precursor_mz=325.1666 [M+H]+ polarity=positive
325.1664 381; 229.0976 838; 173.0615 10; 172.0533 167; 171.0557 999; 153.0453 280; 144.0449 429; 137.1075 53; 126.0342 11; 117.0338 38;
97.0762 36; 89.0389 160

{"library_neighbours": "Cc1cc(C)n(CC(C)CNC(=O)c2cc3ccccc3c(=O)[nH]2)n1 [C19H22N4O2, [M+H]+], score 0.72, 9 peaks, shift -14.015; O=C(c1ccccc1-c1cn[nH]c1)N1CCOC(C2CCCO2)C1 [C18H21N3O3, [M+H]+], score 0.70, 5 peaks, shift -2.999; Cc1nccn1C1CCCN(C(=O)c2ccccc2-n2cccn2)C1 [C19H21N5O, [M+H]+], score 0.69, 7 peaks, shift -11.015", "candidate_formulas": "C18H20N4O2 (+2.2 ppm), C16H25N2O3P (-2.9 ppm), C10H25ClN8S (-5.6 ppm), C12H25ClN4O4 (+8.9 ppm); 34 CHNOPSFCl formulas within 10 ppm", "formula": "C18H20N4O2", "fragments": "229.0976 C13H13N2O2+; 171.0557 C10H7N2O+; 144.0449 C9H6NO+", "smiles": "Cc1cc(C)n(CC(C)NC(=O)c2cc3ccccc3c(=O)[nH]2)n1", "instrument": "Bruker timsTOF Pro 2", "collision_energy": "stepped 20/40/60 eV", "ccs": "181.3"}
